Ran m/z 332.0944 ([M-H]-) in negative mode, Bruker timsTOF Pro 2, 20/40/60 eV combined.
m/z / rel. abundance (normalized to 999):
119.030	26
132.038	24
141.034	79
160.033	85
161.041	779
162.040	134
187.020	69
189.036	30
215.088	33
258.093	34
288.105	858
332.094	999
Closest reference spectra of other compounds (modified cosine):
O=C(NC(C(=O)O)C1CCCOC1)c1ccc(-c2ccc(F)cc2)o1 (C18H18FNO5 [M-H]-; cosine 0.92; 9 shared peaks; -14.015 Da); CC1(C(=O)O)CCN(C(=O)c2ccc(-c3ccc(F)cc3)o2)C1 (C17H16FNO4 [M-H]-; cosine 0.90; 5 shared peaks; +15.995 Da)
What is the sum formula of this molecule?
C17H16FNO5
Main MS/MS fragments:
288.105 C16H15FNO3-; 187.020 C11H4FO2-; 161.041 C10H6FO-; 160.033 C10H5FO-; 141.034 C10H5O-
What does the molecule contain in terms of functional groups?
carboxylic acid; amide; benzene ring; furan; aryl fluoride
What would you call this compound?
4-[5-(4-fluorophenyl)furan-2-amido]oxane-4-carboxylic acid
Give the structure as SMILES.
O=C(NC1(C(=O)O)CCOCC1)c1ccc(-c2ccc(F)cc2)o1
